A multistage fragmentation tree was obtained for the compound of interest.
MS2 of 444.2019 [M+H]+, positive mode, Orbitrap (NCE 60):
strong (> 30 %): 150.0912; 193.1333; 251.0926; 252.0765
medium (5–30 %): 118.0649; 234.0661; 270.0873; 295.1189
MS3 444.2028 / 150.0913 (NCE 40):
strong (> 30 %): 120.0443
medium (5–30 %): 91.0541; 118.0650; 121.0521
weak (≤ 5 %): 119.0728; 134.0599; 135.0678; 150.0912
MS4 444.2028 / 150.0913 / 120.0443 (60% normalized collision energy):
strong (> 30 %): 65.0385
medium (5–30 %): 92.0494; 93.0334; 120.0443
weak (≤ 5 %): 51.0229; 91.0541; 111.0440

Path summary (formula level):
C25H26N5O3+, minus C16H14N4O2 gives C9H12NO+, minus C2H6 gives C7H6NO+
formula: C25H25N5O3
smiles: COc1ccccc1N1CCN(C(=O)c2c[nH]c3c(c(C)nn3-c3ccccc3)c2=O)CC1
